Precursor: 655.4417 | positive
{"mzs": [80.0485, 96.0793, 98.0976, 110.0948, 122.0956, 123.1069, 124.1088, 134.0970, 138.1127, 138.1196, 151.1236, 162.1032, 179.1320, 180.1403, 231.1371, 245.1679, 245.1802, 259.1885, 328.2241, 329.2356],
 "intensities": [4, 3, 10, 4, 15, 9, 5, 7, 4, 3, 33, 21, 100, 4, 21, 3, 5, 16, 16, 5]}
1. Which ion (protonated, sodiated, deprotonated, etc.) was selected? [2M+H]+
2. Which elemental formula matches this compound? C17H25N7
3. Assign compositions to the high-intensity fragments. 328.2241 C17H26N7+, 231.1371 C11H15N6+, 162.1032 C9H12N3+, 98.0976 C6H12N+, 80.0485 C5H6N+
4. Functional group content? tertiary amine; piperidine
5. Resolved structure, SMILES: n1nc(C2CC2)n(C2CC2)c1CN1CCCCC1Cn1ccnn1
6. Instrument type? Bruker timsTOF Pro 2
7. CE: 60 eV
8. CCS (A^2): 246.6
